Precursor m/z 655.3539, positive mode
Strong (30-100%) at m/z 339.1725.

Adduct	[2M+Na]+
Formula	C15H28N2O3S
Rdbe	3
Instrument	Bruker timsTOF Pro 2
Collision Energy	60 eV
Ccs	245.5
